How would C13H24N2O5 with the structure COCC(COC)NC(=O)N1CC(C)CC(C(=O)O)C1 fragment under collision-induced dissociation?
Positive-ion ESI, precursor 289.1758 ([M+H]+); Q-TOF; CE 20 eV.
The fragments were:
# strong [above 30% of base peak]
257.150
# medium [5-30%]
142.087	144.103	170.082	289.176
# weak [below 5%]
98.097	126.092	239.140
CCS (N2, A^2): 162.5
